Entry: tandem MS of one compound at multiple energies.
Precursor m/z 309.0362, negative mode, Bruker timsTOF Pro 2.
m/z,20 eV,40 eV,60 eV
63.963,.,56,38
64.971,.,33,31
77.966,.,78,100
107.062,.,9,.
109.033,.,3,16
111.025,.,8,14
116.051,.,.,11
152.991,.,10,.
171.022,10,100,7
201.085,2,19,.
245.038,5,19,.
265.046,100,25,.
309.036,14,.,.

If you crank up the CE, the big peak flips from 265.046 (C12H10FN2O2S-) to 77.966 (NO2S-).
{"adduct": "[M-H]-", "formula": "C13H11FN2O4S", "smiles": "O=C(O)c1ccc(F)c(S(=O)(=O)NCc2ccccn2)c1"}
